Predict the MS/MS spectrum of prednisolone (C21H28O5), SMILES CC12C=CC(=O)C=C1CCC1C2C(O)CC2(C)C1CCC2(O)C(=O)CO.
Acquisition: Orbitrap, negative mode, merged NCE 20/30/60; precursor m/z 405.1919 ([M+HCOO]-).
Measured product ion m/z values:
44.9976: 20, 107.0491: 2 [C7H7O-], 121.0651: 5 [C8H9O-], 125.0600: 18 [C7H9O2-], 159.0444: 4 [C10H7O2-], 172.0520: 10 [C11H8O2-], 187.0753: 7 [C12H11O2-], 280.1092: 23 [C18H16O3-], 295.1326: 16 [C19H19O3-], 313.1431: 5 [C19H21O4-], 327.1588: 3 [C20H23O4-], 329.1744: 100 [C20H25O4-], 405.1918: 3
